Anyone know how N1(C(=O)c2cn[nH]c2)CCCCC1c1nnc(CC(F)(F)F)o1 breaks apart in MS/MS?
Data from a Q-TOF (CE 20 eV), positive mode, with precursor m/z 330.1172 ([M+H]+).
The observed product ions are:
+++ (> 30 %):
84.082	178.098
++ (5–30 %):
95.025	236.102
+ (≤ 5 %):
330.118
CCS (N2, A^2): 170.5
